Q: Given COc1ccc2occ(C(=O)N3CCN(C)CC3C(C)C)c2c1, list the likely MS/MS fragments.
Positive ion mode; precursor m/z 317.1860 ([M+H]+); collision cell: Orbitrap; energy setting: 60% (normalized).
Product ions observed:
strong (>30%): 175.0393 [C10H7O3+] 147.0442 [C9H7O2+]
medium (5-30%): 119.0493 [C8H7O+] 160.0157 [C9H4O3+]
weak (<5%): 98.0840 [C5H10N2+]
